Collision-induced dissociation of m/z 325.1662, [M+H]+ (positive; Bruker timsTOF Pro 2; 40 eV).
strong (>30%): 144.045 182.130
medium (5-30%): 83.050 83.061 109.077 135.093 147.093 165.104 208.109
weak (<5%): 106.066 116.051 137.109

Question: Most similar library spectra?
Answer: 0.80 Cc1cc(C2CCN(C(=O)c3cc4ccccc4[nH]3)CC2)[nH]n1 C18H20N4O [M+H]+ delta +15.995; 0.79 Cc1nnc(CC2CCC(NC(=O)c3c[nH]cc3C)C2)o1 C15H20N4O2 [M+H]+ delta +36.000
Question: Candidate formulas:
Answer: C9H22FN8O2P (+0.6 ppm), C18H20N4O2 (+0.9 ppm), C14H25FO7 (+1.5 ppm), C12H26Cl2N6 (-2.1 ppm), C11H17FN10O (+5.7 ppm); 34 CHNOPSFCl formulas within 10 ppm
Question: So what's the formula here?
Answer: C18H20N4O2
Question: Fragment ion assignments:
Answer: 182.130 C9H16N3O+, 144.045 C9H6NO+, 135.093 C8H11N2+
Question: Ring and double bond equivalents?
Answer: 11
Question: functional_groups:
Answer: amide, benzene ring, indole, imidazole
Question: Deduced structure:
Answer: Cn1cncc1C1CC(NC(=O)c2cc3ccccc3[nH]2)CCO1
Question: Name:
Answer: N-[2-(1-methyl-1H-imidazol-5-yl)oxan-4-yl]-1H-indole-2-carboxamide
